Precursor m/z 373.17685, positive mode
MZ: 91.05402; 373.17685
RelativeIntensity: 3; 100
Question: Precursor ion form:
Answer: [M+H]+
Question: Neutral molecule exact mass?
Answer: 372.1699
Question: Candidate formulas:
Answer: C21H20N6O (-0.8 ppm), C12H26ClFN6O4 (+2.1 ppm), C11H26FN6O5P (+2.5 ppm), C16H20F4N6 (+2.7 ppm); 40 CHNOPSFCl formulas within 5 ppm
Question: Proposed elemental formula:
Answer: C21H20N6O
Question: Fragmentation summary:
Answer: 91.05402 C7H7+
Question: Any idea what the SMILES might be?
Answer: C(c1ccccc1)n1ncc(C(=O)NCc2ccc(-n3ccnc3)nc2)c1C
Question: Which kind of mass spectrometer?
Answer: Orbitrap ID-X
Question: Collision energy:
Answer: NCE 20%
